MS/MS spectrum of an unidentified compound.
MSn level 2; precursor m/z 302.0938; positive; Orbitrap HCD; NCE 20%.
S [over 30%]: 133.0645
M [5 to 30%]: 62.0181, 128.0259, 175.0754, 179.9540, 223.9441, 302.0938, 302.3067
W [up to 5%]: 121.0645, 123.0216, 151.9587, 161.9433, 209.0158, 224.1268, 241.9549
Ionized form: [M+H]+. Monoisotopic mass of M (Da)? 301.0870. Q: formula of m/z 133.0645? C9H9O+. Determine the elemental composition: C17H16ClNO2. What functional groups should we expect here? amide, benzene ring, aryl chloride. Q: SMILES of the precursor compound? O=C(CCc1ccc2c(c1)CCO2)Nc1ccccc1Cl.
